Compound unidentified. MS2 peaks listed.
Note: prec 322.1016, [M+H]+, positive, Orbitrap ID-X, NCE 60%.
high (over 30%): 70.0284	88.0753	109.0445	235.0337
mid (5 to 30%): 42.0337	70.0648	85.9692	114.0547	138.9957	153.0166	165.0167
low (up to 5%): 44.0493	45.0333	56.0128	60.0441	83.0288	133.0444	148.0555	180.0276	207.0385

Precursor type [M+H]+; M(neutral) = 322.1016 - 1.0073 = 321.0943 Da.
At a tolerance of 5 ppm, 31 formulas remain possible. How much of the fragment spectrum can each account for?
C14H18ClF2NO3 0.0 ppm, 92%
C13H18F2NO4P +0.5 ppm, 94%
C15H16FN3O2S -1.3 ppm, 100%
C8H13F2N9OS +3.6 ppm, 95%
C12H17F2N3O3S -4.8 ppm, 82%
C8H13F2N9OS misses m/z 114.0547; C15H16FN3O2S gets it as C5H8NO2+.
In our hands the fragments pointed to C15H16FN3O2S: -1.3 ppm, RDBE 9.
Fragment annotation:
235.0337 C11H8FN2OS+, loss of morpholine (C4H9NO)
109.0445 C7H6F+, loss of C8H11N3O2S; fluorobenzyl
88.0753 C4H10NO+, loss of C11H7FN2OS
70.0284 C3H4NO+, loss of C12H13FN2OS
42.0337 C2H4N+, loss of C13H13FN2O2S
Fragment-to-structure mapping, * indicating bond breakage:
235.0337 *C(=O)Nc1ncc(Cc2cccc(F)c2)s1
109.0445 *Cc1cccc(F)c1
88.0753 *N1CCOCC1
The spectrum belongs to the C15H16FN3O2S compound O=C(Nc1ncc(Cc2cccc(F)c2)s1)N1CCOCC1.
